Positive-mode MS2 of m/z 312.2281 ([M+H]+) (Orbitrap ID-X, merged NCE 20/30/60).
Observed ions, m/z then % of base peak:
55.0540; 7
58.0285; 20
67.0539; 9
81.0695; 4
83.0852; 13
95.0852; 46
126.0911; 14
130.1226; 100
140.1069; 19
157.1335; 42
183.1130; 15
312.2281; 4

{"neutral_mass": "311.2209", "formula": "C16H29N3O3", "groups": "amide, alcohol, urea", "smiles": "CNC(=O)C1CCC(NC(=O)NC2CCCCC2CO)CC1"}
